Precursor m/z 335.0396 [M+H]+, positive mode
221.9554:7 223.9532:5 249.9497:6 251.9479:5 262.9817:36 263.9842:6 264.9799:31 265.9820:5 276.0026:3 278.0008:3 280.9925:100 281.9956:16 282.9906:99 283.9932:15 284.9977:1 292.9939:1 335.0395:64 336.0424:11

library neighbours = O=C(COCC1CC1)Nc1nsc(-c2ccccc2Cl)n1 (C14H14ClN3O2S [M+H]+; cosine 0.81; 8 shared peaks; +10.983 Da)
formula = C15H15BrN2O2
fragments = 280.9925 C11H10BrN2O2+, 262.9817 C11H8BrN2O+, 249.9497 C10H5BrNO2+, 221.9554 C9H5BrNO+
rdbe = 9
smiles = c1cc2[nH]c(C(=O)N(C)CC3CC3)cc(=O)c2cc1Br
instrument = Bruker timsTOF Pro 2
collision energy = 20 eV
ccs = 170.8
